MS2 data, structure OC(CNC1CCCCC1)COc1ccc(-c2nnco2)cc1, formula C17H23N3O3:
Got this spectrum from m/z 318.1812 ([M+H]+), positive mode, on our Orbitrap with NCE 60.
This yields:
Ion m/z	55.0541	56.0494	74.0599	83.0854	121.0283	159.0440	163.0502	189.0660
RelativeIntensity	0.99	0.41	0.22	0.24	0.43	0.26	1.00	0.24
assignment	C4H7+	C3H6N+	C3H8NO+	C6H11+	-	C10H7O2+	C8H7N2O2+	C10H9N2O2+
